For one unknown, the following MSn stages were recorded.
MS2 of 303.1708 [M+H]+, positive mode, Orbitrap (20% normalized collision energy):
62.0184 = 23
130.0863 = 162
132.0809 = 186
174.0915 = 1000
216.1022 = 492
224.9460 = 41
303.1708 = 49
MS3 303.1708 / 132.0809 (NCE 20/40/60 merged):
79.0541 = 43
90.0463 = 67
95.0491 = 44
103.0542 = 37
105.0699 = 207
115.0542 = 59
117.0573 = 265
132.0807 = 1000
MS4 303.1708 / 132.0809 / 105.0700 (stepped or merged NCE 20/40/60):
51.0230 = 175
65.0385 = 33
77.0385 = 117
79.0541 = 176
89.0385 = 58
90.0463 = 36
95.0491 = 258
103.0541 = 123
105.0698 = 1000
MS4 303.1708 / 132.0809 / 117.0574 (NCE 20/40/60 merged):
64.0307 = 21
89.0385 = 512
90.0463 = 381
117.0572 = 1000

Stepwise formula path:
C17H23N2O3+, minus C8H13NO3 gives C9H10N+, minus CHN gives C8H9+
C17H23N2O3+, minus C8H13NO3 gives C9H10N+, minus CH3 gives C8H7N+
{"formula": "C17H22N2O3", "smiles": "c1ccc2c(c1)CCN(C(C)=O)C2CC(=O)N1CC(C)(O)C1"}
